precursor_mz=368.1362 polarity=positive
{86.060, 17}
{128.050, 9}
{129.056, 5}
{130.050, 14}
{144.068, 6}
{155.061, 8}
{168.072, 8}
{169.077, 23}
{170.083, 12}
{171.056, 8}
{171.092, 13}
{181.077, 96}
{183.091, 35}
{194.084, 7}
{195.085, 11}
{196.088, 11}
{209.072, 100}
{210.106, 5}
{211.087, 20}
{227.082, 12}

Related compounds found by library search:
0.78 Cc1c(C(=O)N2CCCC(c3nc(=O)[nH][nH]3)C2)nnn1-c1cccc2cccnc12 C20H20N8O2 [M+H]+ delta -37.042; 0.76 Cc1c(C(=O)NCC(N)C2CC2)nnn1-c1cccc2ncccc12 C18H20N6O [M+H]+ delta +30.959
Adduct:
[M+H]+
Elemental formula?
C18H17N5O4
What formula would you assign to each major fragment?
130.050 C5H8NO3+, 128.050 C9H6N+, 86.060 C4H8NO+
Structure, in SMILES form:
Cc1c(C(=O)N2CCOC(C(=O)O)C2)nnn1-c1cccc2cccnc12
Instrument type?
Bruker timsTOF Pro 2
Energy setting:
40 eV
CCS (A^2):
184.5
